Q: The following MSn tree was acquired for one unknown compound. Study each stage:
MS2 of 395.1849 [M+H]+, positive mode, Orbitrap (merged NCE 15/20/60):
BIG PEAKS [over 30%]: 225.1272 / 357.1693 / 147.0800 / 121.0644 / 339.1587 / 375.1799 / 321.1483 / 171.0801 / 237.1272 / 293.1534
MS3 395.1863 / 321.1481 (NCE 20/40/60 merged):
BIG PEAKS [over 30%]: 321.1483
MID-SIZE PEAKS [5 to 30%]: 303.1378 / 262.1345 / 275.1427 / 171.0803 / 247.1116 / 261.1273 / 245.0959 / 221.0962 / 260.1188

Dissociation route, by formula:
C21H28FO6+, minus FH7O3 gives C21H21O3+
{"formula": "C21H27FO6", "class": "Hydroxysteroids", "smiles": "CC12C=CC(=O)C=C1CCC1C3CC(O)C(O)(C(=O)CO)C3(C)CC(O)C12F", "name": "triamcinolone"}
